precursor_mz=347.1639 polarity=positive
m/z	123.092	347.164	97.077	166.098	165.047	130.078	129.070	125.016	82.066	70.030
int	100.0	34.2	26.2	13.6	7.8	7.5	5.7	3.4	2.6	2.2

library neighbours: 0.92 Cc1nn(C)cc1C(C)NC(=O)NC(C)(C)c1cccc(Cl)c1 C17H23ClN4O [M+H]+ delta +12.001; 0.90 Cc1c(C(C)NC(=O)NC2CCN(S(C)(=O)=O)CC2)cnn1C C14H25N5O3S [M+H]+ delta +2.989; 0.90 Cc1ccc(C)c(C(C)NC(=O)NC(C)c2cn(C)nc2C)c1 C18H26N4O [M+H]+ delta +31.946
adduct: [M+H]+
formula: C18H23ClN4O
diagnostic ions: 125.016 = chlorobenzyl
smiles: Cc1nn(C)cc1C(C)NC(=O)NC(c1ccc(Cl)cc1)C1CC1
instrument: Bruker timsTOF Pro 2
collision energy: 20/40/60 eV combined
ccs: 182.7
